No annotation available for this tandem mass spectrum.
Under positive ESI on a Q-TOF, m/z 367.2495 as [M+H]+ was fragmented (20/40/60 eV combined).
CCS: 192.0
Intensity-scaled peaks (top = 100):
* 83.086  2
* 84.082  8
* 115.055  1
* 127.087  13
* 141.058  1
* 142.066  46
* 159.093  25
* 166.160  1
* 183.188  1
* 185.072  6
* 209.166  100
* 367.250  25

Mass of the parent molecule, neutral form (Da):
366.2420
Give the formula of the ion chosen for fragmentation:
C22H31N4O+
Product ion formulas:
209.166 C12H21N2O+; 159.093 C10H11N2+; 142.066 C10H8N+; 127.087 C6H11N2O+; 84.082 C5H10N+
m/z 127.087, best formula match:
C6H11N2O+
Which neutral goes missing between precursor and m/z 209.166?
C10H10N2
Characteristic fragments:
84.082 = tetrahydropyridinium (piperidine type)
What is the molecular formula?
C22H30N4O
Count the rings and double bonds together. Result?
10
Identify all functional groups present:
tertiary amine, urea, benzene ring, pyridine, piperidine
Which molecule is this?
1-(1-cyclohexylpiperidin-4-yl)-3-[(quinolin-8-yl)methyl]urea
Annotation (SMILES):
O=C(NCc1cccc2cccnc12)NC1CCN(C2CCCCC2)CC1
